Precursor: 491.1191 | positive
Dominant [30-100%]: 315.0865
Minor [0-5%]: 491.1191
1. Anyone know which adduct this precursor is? [M+H]+
2. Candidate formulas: C19H27ClN4O5S2 (+1.4 ppm), C23H22O12 (+1.4 ppm), C17H15FN10O7 (+1.8 ppm), C25H14N8O4 (-4.0 ppm); 246 CHNOPSFCl formulas within 5 ppm
3. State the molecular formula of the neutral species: C23H22O12
4. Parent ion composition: C23H23O12+
5. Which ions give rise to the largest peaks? 315.0865 C17H15O6+
6. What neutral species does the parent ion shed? C6H8O6 (an anhydro-hexuronic acid) to 315.0865
7. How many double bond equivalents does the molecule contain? 13
8. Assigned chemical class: Flavonoids / Flavonoid glycosides
9. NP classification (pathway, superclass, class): Shikimates and Phenylpropanoids > Flavonoids
10. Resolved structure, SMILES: COc1ccc(-c2cc(=O)c3c(O)c(OC)c(OC4OC(C(=O)O)C(O)C(O)C4O)cc3o2)cc1
11. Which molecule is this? Comanthoside B
12. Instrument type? Orbitrap ID-X
13. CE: NCE 20
